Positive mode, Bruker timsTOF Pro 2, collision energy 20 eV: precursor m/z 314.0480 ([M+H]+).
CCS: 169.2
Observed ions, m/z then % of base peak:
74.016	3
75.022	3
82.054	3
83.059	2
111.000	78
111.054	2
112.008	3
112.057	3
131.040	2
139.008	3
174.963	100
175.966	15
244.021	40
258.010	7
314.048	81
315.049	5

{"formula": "C11H12ClN5O2S", "smiles": "O=S(=O)(c1cccc(Cl)c1)N1CCC(c2nn[nH]n2)C1"}
